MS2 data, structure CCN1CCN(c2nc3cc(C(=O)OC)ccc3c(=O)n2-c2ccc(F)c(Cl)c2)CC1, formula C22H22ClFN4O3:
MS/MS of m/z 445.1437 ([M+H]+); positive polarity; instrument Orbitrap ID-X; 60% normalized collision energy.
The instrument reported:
44.049 [3] "C2H6N+";
56.049 [9] "C3H6N+";
72.081 [8] "C4H10N+";
98.096 [18] "C6H12N+";
203.081 [3];
204.065 [8];
229.061 [3] "C12H9N2O3+";
296.059 [2] "C16H11ClN3O+";
314.048 [3];
315.057 [2];
331.028 [24] "C16H9ClFN2O3+";
338.093 [2];
374.069 [100] "C21H13ClN3O2+";
400.085 [7] "C20H16ClFN3O3+"
